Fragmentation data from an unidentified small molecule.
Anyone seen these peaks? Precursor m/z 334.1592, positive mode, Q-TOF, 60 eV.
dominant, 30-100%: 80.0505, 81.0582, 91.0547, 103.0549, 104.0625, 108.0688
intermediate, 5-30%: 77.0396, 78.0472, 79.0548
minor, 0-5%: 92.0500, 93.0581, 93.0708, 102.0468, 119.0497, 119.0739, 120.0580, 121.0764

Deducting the [M+H]+ adduct from the precursor gives 334.1592 - 1.0073 = 333.1519 Da.
formula_candidates=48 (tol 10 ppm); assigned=C17H23N3O2S; error=+2.5 ppm; rdbe=8
Consistent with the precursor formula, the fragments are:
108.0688 C6H8N2+, loss of C11H16NO2S
104.0625 C8H8+, loss of C9H16N3O2S
103.0549 C8H7+, loss of C9H17N3O2S
91.0547 C7H7+, loss of C10H17N3O2S; benzyl/tropylium
80.0505 C5H6N+, loss of C12H18N2O2S
Pieces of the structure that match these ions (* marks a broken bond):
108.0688 *Nc1cccc(C)n1
104.0625 *Cc1ccc(C*)cc1
103.0549 *Cc1ccc(C*)cc1
80.0505 *c1cccc(*)n1
Result: 1-(4-{[(6-methylpyridin-2-yl)amino]methyl}phenyl)-N-(propan-2-yl)methanesulfonamide | C17H23N3O2S | Cc1cccc(NCc2ccc(CS(=O)(=O)NC(C)C)cc2)n1
